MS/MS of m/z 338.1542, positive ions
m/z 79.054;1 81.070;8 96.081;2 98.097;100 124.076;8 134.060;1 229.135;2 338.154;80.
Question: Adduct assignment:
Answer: [M+H]+
Question: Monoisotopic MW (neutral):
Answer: 337.1460
Question: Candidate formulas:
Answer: C16H20F5NO (+1.2 ppm), C16H23N3O3S (+2.7 ppm), C13H21F2N3O5 (+5.9 ppm); 47 CHNOPSFCl formulas within 10 ppm
Question: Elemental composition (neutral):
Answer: C16H23N3O3S
Question: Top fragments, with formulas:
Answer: 124.076 C7H10NO+; 98.097 C6H12N+; 81.070 C6H9+
Question: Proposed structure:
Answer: O=C(NCc1cccc(S(=O)(=O)NCC)c1)N1CC2CCC2C1
Question: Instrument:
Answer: Bruker timsTOF Pro 2
Question: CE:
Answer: 20 eV
Question: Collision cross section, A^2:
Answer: 182.4
